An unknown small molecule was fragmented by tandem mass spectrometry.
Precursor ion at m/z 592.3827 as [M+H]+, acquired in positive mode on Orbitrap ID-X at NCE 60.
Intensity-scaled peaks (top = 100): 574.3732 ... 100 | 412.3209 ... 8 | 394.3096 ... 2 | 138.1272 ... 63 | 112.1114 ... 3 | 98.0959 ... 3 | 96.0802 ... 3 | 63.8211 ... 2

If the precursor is [M+H]+, then M = 592.3827 - 1.0073 = 591.3754 Da.
Even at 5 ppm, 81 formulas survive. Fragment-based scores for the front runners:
C32H48F3N5O2 -1.0 ppm, 99%
C23H50F4N9O2P -1.2 ppm, 99%
C33H53NO8 -2.9 ppm, 99%
Tie-break: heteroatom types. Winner C33H53NO8 (-2.9 ppm, RDBE 8); runner-up C32H48F3N5O2 needs more element kinds.
Fragment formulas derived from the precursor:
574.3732 C33H52NO7+, loss of water (H2O)
412.3209 C27H42NO2+, loss of a hexose (C6H12O6)
138.1272 C9H16N+, loss of C24H38O8
The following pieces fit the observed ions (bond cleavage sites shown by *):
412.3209 *C1CCC2(C)C(C1)C(=O)CC1C3CCC4C(CN5CC(C)CCC5C4(C)O)C3CC12
The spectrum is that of Imperialine 3-beta-D-glucoside, C33H53NO8, SMILES CC1CCC2N(C1)CC1C3CC4C(CC(=O)C5CC(OC6OC(CO)C(O)C(O)C6O)CCC54C)C3CCC1C2(C)O.
Based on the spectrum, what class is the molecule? Lipids and lipid-like molecules / Steroids and steroid derivatives
Reported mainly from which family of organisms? Liliaceae
